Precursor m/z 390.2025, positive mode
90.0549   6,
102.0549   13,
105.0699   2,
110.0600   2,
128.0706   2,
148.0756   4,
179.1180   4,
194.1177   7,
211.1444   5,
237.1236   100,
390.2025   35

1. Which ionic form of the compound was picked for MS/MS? [M+H]+
2. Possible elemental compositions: C20H27N3O5 (+0.4 ppm), C15H30F3N3O3S (-2.0 ppm), C14H28N7O4P (+3.0 ppm), C18H32NO6P (-3.9 ppm), C15H28ClF4N5 (-4.4 ppm); 38 CHNOPSFCl formulas within 5 ppm
3. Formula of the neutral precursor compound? C20H27N3O5
4. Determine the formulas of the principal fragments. 237.1236 C12H17N2O3+, 211.1444 C11H19N2O2+, 194.1177 C11H16NO2+, 179.1180 C10H15N2O+, 148.0756 C9H10NO+, 102.0549 C4H8NO2+, 90.0549 C3H8NO2+
5. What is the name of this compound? N-(2,3-dimethoxyphenyl)-4'-methyl-5'-oxo-8-azaspiro[bicyclo[3.2.1]octane-3,2'-morpholine]-8-carboxamide
6. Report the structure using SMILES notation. COc1cccc(NC(=O)N2C3CCC2CC2(C3)CN(C)C(=O)CO2)c1OC
7. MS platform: Orbitrap ID-X
8. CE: 20% (normalized)
